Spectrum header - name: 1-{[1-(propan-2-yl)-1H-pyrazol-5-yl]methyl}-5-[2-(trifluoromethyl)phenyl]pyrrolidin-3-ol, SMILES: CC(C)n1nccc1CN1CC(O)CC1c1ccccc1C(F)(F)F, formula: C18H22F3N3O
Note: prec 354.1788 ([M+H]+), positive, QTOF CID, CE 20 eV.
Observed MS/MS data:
#mass | Rel. Int.
81.0448 | 0.130
123.0918 | 1.000
230.0785 | 0.026
312.1316 | 0.058
354.1789 | 0.437
